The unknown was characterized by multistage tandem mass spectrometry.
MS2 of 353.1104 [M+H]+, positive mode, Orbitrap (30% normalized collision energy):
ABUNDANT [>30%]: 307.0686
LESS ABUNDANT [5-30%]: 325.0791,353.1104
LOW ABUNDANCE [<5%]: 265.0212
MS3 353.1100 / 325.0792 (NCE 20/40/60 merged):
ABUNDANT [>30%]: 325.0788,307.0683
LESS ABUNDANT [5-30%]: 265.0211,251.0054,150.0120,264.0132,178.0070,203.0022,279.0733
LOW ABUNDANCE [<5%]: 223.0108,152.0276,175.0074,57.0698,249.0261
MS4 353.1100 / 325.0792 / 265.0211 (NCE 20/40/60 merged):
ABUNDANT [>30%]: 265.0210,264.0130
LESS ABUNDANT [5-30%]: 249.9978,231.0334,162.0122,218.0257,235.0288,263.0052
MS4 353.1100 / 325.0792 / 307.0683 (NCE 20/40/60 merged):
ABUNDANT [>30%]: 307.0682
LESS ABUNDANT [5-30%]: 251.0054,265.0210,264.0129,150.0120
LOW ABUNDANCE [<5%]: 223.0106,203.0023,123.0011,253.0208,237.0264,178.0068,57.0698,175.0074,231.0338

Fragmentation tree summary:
C15H21N4O2S2+, minus C2H4 gives C13H17N4O2S2+, minus C3H8O gives C10H9N4OS2+
C15H21N4O2S2+, minus C2H4 gives C13H17N4O2S2+, minus H2O gives C13H15N4OS2+
formula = C15H20N4O2S2
smiles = CCCCN1CNc2c(C(=O)OCC)sc3nc(SC)nc1c23
